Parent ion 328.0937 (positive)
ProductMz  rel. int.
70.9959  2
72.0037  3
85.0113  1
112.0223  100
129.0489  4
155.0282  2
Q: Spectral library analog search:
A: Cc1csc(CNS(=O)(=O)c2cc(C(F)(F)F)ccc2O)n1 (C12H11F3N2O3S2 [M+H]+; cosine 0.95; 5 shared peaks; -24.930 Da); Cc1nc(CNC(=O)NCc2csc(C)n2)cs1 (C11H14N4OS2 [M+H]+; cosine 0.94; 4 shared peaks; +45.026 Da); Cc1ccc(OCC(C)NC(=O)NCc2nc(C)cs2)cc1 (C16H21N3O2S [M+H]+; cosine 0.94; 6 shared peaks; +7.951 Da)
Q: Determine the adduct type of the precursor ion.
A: [M+H]+
Q: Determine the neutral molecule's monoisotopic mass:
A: 327.0853
Q: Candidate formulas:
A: C8H15ClFN7O4 (+1.9 ppm), C14H15F2N3O2S (+3.4 ppm), C12H19ClFNO6 (-6.3 ppm), C15H14N5O2P (-6.4 ppm), C16H16ClF2NO2 (+8.1 ppm); 67 CHNOPSFCl formulas within 10 ppm
Q: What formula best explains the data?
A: C14H15F2N3O2S
Q: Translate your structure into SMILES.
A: Cc1csc(CNC(=O)NCCOc2ccc(F)c(F)c2)n1
Q: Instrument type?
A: Bruker timsTOF Pro 2
Q: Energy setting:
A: 40 eV
